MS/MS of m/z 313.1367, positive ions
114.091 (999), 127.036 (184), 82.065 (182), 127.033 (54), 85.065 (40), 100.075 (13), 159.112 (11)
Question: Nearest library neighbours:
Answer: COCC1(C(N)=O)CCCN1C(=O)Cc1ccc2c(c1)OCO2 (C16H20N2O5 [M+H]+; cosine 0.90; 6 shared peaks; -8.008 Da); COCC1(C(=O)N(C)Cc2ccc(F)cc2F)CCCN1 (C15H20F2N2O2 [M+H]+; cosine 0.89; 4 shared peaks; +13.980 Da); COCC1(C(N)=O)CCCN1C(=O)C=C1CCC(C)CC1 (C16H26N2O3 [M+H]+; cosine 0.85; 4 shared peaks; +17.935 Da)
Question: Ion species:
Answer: [M+H]+
Question: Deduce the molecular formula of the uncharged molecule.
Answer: C15H18F2N2O3
Question: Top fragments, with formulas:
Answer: 127.036 C7H5F2+, 114.091 C6H12NO+, 85.065 C5H9O+, 82.065 C5H8N+
Question: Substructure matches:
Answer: amide; methoxy; benzene ring; pyrrolidine; aryl fluoride
Question: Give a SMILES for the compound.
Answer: Fc1cc(F)ccc1CC(=O)N1CCCC1(COC)C(N)=O
Question: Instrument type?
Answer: Bruker timsTOF Pro 2
Question: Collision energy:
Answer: 40 eV
Question: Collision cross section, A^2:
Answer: 240.3
